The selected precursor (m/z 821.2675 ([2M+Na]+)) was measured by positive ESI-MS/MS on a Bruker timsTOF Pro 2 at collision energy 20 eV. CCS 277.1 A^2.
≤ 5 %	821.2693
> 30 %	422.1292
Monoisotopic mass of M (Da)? 399.1394. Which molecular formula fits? C21H19F2N3O3. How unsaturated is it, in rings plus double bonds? 13.
